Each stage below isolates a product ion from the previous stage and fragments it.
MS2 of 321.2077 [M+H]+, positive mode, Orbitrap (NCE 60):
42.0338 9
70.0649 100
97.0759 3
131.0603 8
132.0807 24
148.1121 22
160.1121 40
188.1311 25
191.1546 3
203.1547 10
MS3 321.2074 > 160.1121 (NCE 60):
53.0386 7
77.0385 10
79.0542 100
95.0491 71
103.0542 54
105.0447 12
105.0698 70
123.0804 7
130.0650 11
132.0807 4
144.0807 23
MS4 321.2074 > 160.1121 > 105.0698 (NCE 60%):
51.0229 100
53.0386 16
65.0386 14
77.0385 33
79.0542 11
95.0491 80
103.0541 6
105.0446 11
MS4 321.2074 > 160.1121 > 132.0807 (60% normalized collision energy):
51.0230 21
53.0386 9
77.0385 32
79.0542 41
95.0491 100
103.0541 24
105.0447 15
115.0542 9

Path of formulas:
C20H25N4+ -(C9H11N3)-> C11H14N+ -(C3H5N)-> C8H9+
C20H25N4+ -(C9H11N3)-> C11H14N+ -(C2H4)-> C9H10N+
Formula	C20H24N4
Smiles	Cc1ccc(N2CCN(Cc3nc4ccccc4[nH]3)CC2)cc1C
